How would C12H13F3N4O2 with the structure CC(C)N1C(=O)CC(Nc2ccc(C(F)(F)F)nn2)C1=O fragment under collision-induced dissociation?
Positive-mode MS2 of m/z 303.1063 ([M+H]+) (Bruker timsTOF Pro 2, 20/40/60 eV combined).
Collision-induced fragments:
strong (>30%): 164.043 [C5H5F3N3+] 98.024 [C4H4NO2+] 303.107 [C12H14F3N4O2+] 140.071 [C7H10NO2+] 190.059 [C7H7F3N3+] 216.038 [C8H5F3N3O+] 80.014 [C4H2NO+] 188.043 [C7H5F3N3+]
medium (5-30%): 116.031 144.037 [C5H4F2N3+] 174.028 [C6H3F3N3+] 243.049 [C9H6F3N4O+]
